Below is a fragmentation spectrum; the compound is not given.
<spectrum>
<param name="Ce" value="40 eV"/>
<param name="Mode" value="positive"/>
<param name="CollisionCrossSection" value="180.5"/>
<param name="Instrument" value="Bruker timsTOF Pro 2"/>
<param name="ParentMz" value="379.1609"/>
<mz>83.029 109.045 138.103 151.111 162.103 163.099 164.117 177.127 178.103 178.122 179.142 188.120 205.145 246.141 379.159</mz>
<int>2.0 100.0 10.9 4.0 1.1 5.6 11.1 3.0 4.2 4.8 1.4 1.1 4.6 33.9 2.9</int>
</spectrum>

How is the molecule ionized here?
[M+H]+
Formula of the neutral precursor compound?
C18H23FN4O2S
Proposed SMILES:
O=S(=O)(Cc1ccc(F)cc1)N1CCCC1c1nnc2n1CCCCC2
Q: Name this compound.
1-[(4-fluorophenyl)methanesulfonyl]-2-{5H,6H,7H,8H,9H-[1,2,4]triazolo[4,3-a]azepin-3-yl}pyrrolidine
